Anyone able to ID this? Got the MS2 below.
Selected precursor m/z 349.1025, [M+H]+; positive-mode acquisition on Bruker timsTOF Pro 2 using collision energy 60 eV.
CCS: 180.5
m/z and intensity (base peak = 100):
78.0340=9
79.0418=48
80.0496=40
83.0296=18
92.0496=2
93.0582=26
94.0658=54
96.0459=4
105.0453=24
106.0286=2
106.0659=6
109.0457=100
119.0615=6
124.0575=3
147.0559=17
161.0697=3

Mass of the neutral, [M+H]+ basis: 349.1025 - 1.0073 = 348.0952 Da
Mass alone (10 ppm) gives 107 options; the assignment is C17H17FN2O3S, error +2.4 ppm, RDBE 10.
Breaking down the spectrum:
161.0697 C9H9N2O+, loss of C8H9FO2S
147.0559 C8H7N2O+, loss of C9H11FO2S
109.0457 C7H6F+, loss of C10H12N2O3S; fluorobenzyl
105.0453 C6H5N2+, loss of C11H13FO3S
80.0496 C5H6N+, loss of C12H12FNO3S
79.0418 C5H5N+, loss of C12H13FNO3S
78.0340 C5H4N+, loss of C12H14FNO3S
Correct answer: O=C(c1ccncc1)N(Cc1ccccc1F)C1CCS(=O)(=O)C1 with formula C17H17FN2O3S
